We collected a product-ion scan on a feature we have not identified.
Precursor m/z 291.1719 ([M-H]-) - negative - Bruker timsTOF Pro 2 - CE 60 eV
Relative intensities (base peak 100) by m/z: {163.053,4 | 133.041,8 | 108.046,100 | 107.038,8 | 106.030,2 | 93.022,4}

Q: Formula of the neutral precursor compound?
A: C16H24N2O3
Q: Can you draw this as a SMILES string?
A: Cc1cc(=O)[nH]cc1C(=O)NCC1CCOC1C(C)(C)C
Q: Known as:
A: N-{[(2S,3R)-2-tert-butyloxolan-3-yl]methyl}-4-methyl-6-oxo-1,6-dihydropyridine-3-carboxamide
